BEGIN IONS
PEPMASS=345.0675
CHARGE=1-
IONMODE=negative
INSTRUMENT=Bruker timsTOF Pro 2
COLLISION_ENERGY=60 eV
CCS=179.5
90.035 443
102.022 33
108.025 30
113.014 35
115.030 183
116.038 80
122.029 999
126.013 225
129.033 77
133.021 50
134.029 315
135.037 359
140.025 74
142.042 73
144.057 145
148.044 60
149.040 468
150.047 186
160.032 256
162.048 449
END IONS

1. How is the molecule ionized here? [M-H]-
2. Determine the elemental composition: C15H12ClFN6O
3. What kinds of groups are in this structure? amide; aniline nitrogen; benzene ring; aryl fluoride; aryl chloride
4. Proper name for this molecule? N-(2-chlorophenyl)-2-{[2-fluoro-5-(1H-1,2,3,4-tetrazol-1-yl)phenyl]amino}acetamide
5. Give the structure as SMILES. O=C(CNc1cc(-n2cnnn2)ccc1F)Nc1ccccc1Cl
